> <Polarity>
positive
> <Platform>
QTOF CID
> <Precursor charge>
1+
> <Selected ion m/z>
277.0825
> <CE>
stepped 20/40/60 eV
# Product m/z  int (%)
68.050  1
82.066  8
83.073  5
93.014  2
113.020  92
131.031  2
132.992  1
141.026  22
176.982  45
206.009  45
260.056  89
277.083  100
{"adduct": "[M+H]+", "candidate_formulas": "C14H16N2S2 (-1.0 ppm), C11H14F2N2O2S (+3.0 ppm), C9H19F2O3PS (-3.0 ppm), C16H11F3O (-3.5 ppm), C16H17ClS (+4.6 ppm); 38 CHNOPSFCl formulas within 10 ppm", "formula": "C11H14F2N2O2S", "rdbe": "5", "groups": "primary amine; sulfonamide; benzene ring; pyrrolidine; aryl fluoride", "smiles": "S(=O)(=O)(c1ccc(F)c(F)c1)N1CCC(CN)C1"}
